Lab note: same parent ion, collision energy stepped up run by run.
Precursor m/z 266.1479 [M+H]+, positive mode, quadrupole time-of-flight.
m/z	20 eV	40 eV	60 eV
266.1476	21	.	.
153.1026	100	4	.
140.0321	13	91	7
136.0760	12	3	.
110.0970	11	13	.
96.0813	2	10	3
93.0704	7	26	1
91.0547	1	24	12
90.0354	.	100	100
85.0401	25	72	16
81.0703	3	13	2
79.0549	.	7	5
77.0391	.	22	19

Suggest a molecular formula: C11H18F3N3O. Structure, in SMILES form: CN(CC(F)(F)F)C(=O)N1CC(N)C2(CCC2)C1.
